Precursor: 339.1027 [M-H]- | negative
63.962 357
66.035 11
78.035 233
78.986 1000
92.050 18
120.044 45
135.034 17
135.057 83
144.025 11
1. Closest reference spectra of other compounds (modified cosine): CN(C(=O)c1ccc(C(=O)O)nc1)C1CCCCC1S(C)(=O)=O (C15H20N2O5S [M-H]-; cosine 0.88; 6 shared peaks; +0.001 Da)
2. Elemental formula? C15H20N2O5S
3. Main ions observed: 78.986 CH3O2S-, 78.035 C5H4N-, 63.962 O2S-
4. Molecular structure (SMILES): CN(C(=O)c1cccc(C(=O)O)n1)C1CCCCC1S(C)(=O)=O
5. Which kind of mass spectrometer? Bruker timsTOF Pro 2
6. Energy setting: 60 eV
7. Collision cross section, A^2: 249.8
